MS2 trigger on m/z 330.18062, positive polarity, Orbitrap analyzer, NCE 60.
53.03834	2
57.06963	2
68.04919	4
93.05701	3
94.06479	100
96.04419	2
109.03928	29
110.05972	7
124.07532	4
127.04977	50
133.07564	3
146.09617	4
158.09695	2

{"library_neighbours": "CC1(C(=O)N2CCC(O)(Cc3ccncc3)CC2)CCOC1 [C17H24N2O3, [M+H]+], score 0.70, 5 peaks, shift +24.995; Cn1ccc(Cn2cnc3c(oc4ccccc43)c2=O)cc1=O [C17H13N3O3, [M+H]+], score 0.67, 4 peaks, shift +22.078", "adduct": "[M+H]+", "formula": "C18H23N3O3", "groups": "amide, alcohol, pyridine, piperidine", "smiles": "Cc1noc(C)c1CC(=O)N1CCC(O)(Cc2ccncc2)CC1"}
